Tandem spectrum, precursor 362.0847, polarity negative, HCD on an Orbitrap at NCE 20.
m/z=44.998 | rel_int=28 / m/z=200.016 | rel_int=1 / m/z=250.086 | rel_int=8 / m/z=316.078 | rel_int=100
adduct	[M+HCOO]-
neutral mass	317.0863
candidate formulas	C17H13F2NO3 (+0.5 ppm), C20H15NOS (-3.0 ppm), C14H14F3NO4 (-3.1 ppm), C12H17ClFN5S (-3.9 ppm); 31 CHNOPSFCl formulas within 5 ppm
formula	C17H13F2NO3
fragments	316.078 C17H12F2NO3-, 250.086 C16H12NO2-, 44.998 CHO2-
neutral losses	CH2O2 (formic acid from the adduct) to 316.078
smiles	O=C(NC1Cc2ccccc2C1)c1ccc2c(c1)OC(F)(F)O2
